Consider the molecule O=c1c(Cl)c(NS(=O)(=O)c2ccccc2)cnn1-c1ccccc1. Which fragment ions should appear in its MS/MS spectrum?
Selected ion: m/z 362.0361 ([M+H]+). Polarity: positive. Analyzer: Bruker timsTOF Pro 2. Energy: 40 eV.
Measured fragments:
77.0396 26
131.0612 3
158.0480 2
159.0561 4
165.0222 4
166.0293 3
167.0140 5
186.0668 17
194.0250 27
220.0277 14
221.0356 100
362.0368 7
